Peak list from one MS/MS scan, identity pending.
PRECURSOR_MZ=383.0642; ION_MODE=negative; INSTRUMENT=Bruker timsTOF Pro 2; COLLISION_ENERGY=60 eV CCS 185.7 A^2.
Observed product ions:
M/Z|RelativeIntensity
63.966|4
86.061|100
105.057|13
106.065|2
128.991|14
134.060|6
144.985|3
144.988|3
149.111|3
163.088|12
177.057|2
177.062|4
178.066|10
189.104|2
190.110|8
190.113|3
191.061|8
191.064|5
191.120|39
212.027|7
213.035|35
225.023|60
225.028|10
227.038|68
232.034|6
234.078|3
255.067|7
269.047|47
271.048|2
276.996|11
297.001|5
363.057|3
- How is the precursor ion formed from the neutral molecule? [M-H]-
- what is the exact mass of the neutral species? 384.0711
- Formula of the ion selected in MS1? C17H17ClFN2O3S-
- Formula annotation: C17H18ClFN2O3S
- DBE: 9
- Deduced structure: CCN(Cc1cccc(NS(=O)(=O)c2cccc(Cl)c2F)c1)C(C)=O
